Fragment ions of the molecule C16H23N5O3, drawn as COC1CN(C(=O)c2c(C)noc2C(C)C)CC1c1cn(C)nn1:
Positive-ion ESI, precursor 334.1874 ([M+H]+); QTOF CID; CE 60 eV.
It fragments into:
strong (>30%): 82.029 [C4H4NO+]
medium (5-30%): 94.066 [C6H8N+] 110.070 [C5H8N3+] 152.071 [C8H10NO2+] 108.081 [C7H10N+] 133.076 [C8H9N2+] 87.029 87.026 96.081 [C6H10N+] 95.073 [C6H9N+] 157.077 96.046 [C5H6NO+] 94.062 97.065 183.072
CCS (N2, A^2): 179.3
